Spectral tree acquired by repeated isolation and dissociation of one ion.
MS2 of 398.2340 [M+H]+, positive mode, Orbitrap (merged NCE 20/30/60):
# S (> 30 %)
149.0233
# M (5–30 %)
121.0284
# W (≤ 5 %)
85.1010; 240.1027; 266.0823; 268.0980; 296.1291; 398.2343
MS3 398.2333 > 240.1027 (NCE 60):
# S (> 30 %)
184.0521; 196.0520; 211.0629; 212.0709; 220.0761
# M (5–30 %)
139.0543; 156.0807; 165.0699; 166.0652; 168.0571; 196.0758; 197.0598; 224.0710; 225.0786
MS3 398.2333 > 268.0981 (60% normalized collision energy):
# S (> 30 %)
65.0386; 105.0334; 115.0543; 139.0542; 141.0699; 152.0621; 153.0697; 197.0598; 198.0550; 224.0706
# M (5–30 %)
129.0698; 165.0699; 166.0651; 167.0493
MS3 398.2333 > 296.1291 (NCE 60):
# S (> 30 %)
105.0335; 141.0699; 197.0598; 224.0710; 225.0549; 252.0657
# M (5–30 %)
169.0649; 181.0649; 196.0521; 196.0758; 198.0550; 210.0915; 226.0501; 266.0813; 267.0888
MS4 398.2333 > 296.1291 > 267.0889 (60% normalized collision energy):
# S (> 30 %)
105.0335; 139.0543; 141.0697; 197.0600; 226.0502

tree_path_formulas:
C24H32NO4+ -(C9H18O2)-> C15H14NO2+
C24H32NO4+ -(C8H18O)-> C16H14NO3+
C24H32NO4+ -(C6H14O)-> C18H18NO3+ -(C2H5)-> C16H13NO3+
Formula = C24H31NO4
Class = Benzene and substituted derivatives / Benzophenones
Smiles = CCCCCCOC(=O)c1ccccc1C(=O)c1ccc(N(CC)CC)cc1O
Name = Diethylamino hydroxybenzoyl hexyl benzoate
